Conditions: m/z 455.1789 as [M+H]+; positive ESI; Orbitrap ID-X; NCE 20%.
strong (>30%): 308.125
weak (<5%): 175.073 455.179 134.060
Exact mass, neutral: 454.1713
Top-ranked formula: C20H22N8O5
Compound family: Amino acids, peptides, and analogues
Title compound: methotrexate
Identify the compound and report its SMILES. CN(Cc1cnc2nc(N)nc(N)c2n1)c1ccc(C(=O)NC(CCC(=O)O)C(=O)O)cc1
